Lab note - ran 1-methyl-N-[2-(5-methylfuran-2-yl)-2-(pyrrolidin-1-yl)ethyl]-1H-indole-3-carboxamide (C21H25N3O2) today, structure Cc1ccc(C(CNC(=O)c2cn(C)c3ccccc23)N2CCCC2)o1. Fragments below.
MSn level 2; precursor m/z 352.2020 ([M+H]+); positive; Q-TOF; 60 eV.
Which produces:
77.0398/2|103.0552/7|128.0505/2|130.0658/27|158.0607/100
